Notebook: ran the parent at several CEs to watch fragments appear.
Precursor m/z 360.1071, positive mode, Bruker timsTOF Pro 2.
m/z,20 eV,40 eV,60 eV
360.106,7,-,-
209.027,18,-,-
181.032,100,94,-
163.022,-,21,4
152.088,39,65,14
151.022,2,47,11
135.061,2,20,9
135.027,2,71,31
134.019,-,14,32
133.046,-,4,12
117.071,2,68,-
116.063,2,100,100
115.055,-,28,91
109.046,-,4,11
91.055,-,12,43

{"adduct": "[M+H]+", "fragments": "209.027 C10H9O3S+; 152.088 C9H11FN+; 135.061 C9H8F+; 133.046 C9H6F+; 109.046 C7H6F+", "formula": "C19H18FNO3S", "smiles": "O=C(NC1(c2ccccc2F)CC1)C1CCS(=O)(=O)c2ccccc21"}
